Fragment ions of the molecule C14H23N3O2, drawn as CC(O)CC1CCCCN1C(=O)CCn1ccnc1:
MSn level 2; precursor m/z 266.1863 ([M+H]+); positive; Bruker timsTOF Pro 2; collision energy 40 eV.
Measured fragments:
dominant at m/z 84.0807 [C5H10N+], 128.0708 [C6H10NO2+], 198.1492 [C11H20NO2+].
intermediate at m/z 67.0541 [C5H7+], 72.0441 [C3H6NO+], 81.0700 [C6H9+], 109.1015 [C8H13+], 112.0761 [C6H10NO+].
